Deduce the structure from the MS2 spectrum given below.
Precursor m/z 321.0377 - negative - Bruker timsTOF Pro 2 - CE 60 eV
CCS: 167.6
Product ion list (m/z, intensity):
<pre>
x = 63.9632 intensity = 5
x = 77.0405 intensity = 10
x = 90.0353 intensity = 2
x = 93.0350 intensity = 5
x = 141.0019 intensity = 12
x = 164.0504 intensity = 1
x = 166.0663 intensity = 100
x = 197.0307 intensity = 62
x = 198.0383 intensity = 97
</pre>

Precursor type [M-H]-; M(neutral) = 321.0377 + 1.0073 = 322.0450 Da.
Even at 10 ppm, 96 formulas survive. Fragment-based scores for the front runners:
C9H17F2O6PS -0.5 ppm, 99%
C8H13F3N2O6S +1.0 ppm, 99%
C14H14N2O3S2 +1.2 ppm, 100%
C11H15FN2O4S2 -2.3 ppm, 100%
C9H9F3N6O2S -3.1 ppm, 100%
Tied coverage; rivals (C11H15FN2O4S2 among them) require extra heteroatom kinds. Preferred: C14H14N2O3S2, +1.2 ppm, RDBE 9.
MS2 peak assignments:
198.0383 C12H8NS-, loss of C2H5NO3S
141.0019 C6H5O2S-, loss of C8H8N2OS
77.0405 C6H5-, loss of C8H8N2O3S2
63.9632 O2S-, loss of C14H13N2OS
Fragment-to-structure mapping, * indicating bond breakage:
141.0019 *S(=O)(=O)c1ccccc1
77.0405 *c1ccccc1
Formula C14H14N2O3S2 - structure NC(=O)CSc1ccccc1NS(=O)(=O)c1ccccc1.
